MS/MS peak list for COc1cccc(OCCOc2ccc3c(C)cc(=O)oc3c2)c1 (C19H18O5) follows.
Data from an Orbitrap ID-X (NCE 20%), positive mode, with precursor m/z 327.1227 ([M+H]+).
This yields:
{"mz_array": [125.0595,151.0752,177.0547,203.0702,327.1224], "intensity_array": [0.034,0.092,0.077,0.083,1.000], "label": ["C7H9O2+","C9H11O2+","C10H9O3+","C12H11O3+","C19H19O5+"]}
